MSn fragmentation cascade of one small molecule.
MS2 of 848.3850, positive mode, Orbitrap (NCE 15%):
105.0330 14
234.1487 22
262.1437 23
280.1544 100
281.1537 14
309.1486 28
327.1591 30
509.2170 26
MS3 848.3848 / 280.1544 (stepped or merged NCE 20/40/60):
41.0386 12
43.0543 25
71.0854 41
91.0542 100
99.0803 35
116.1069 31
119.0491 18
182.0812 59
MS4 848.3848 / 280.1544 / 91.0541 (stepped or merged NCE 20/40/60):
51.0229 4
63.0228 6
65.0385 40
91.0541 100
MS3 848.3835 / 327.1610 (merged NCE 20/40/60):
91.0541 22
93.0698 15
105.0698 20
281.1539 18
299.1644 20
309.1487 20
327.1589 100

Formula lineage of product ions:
C46H58NO14+, minus C31H36O10 gives C15H22NO4+, minus C8H15NO4 gives C7H7+
Q: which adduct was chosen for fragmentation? [M+H]+
What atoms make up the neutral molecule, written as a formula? C46H57NO14
Compound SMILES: C12(O)CC(OC(=O)C(O)C(NC(=O)CCCCC)c3ccccc3)C(C)=C(C(OC(C)=O)C(=O)C3(C)C(O)CC4OCC4(OC(C)=O)C3C1OC(=O)c1ccccc1)C2(C)C
What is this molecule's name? Taxol C
Where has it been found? Taxus cuspidata, Taxus baccata, Taxus wallichiana and others
